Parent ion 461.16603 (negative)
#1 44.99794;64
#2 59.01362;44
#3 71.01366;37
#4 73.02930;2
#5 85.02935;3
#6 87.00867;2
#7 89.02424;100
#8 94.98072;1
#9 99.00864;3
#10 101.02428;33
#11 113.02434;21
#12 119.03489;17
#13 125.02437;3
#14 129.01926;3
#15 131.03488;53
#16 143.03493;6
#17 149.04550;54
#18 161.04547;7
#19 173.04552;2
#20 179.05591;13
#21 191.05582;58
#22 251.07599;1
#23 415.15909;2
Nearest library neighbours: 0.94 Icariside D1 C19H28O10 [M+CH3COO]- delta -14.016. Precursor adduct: [M+HCOO]-. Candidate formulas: C19H28O10 (-1.0 ppm), C23H26ClFN2O2 (+2.7 ppm), C15H31Cl2FN6S (-3.3 ppm); 73 CHNOPSFCl formulas within 5 ppm. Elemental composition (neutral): C19H28O10. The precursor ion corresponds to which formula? C20H29O12-. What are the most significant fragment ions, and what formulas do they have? 191.05582 C7H11O6-, 149.04550 C5H9O5-, 131.03488 C5H7O4-, 89.02424 C3H5O3-, 44.99794 CHO2-. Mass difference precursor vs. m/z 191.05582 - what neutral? C13H18O6. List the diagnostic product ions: 113.02434 = hexuronic-acid or hexose ring fragment; 59.01362 = acetate or sugar cross-ring ion. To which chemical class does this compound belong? Carbohydrates and carbohydrate conjugates. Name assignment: 2-Phenylethyl beta-primeveroside. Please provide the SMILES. OC1COC(OCC2OC(OCCc3ccccc3)C(O)C(O)C2O)C(O)C1O. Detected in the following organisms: Rhodiola sacra, Rhodiola chrysanthemifolia, among others. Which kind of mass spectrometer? Orbitrap ID-X. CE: NCE 30.
